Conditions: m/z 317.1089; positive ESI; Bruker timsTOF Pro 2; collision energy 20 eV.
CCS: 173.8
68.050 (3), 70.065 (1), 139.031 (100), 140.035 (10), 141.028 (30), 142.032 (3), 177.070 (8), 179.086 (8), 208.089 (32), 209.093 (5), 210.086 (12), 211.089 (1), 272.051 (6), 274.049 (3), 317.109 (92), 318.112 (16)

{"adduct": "[M+H]+", "candidate_formulas": "C11H16N4O7 (-0.9 ppm), C14H21ClN2O2S (+1.3 ppm), C13H10F2N8 (+6.2 ppm), C11H25ClN2O2S2 (-9.4 ppm); 61 CHNOPSFCl formulas within 10 ppm", "formula": "C14H21ClN2O2S", "smiles": "CCNS(=O)(=O)C1CCN(Cc2ccc(C)c(Cl)c2)C1"}
